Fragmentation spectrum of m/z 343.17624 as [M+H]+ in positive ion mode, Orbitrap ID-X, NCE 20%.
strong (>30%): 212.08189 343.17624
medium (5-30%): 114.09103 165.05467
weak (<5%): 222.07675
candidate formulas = C16H24F2N4S (0.0 ppm), C18H22N4O3 (-0.7 ppm), C15H31FO3S2 (-2.6 ppm), C15H28F2O4S (+3.9 ppm), C18H25ClF2N2 (+4.5 ppm); 24 CHNOPSFCl formulas within 5 ppm
formula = C18H22N4O3
smiles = O=C(c1ccc(-c2n[nH]c(C3CC3)n2)cc1)N1CCOCC1CCO
